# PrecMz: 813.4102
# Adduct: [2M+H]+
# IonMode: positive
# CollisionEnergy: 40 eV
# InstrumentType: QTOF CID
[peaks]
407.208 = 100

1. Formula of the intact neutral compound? C23H26N4O3
2. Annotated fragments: 407.208 C23H27N4O3+
